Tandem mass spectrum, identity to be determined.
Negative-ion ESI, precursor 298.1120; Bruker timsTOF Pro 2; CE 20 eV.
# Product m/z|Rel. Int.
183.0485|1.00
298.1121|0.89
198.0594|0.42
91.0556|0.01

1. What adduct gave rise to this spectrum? [M-H]-
2. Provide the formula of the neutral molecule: C14H21NO4S
3. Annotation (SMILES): CCCc1ccccc1S(=O)(=O)NC(C(=O)O)C(C)C
